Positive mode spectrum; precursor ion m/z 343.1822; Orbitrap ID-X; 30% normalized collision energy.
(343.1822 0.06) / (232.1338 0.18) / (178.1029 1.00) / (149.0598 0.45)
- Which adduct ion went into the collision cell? [M+H]+
- Which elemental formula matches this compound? C20H23FN2O2
- Fragment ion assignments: 232.1338 C14H18NO2+, 178.1029 C11H13FN+, 149.0598 C9H9O2+
- Deduced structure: COCc1ccc(C(=O)NC2CCCN(c3ccccc3F)C2)cc1
